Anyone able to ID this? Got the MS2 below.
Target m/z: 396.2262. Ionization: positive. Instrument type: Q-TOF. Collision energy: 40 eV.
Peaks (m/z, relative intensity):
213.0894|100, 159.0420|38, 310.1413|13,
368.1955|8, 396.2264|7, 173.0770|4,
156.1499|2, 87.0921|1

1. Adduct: [M+H]+
2. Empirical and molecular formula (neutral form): C21H28F3N3O
3. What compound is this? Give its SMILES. O=C(N1CCC(N2CCNCC2)C1)C1(c2cccc(C(F)(F)F)c2)CCCC1
